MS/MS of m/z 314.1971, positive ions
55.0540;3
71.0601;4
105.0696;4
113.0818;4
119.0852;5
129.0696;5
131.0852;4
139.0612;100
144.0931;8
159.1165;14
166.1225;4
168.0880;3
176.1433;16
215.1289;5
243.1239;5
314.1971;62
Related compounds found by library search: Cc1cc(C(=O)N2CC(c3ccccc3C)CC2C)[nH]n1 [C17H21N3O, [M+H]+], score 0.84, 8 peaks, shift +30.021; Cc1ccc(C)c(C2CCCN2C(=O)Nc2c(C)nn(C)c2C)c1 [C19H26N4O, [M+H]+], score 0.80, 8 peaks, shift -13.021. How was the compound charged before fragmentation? [M+H]+. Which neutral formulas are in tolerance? C17H31NS2 (+0.1 ppm), C17H23N5O (-1.4 ppm), C9H25ClFN9 (-2.3 ppm), C12H23F4N5 (+2.8 ppm), C14H29F2NO2S (+3.6 ppm); 8 CHNOPSFCl formulas within 5 ppm. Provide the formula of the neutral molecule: C17H23N5O. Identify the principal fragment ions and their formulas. 176.1433 C12H18N+, 159.1165 C12H15+, 139.0612 C5H7N4O+. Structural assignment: Cc1ccc(C2CCN(C(=O)Nc3nc(C)n(C)n3)C2)c(C)c1. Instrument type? Orbitrap ID-X. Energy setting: stepped or merged NCE 20/45/60.
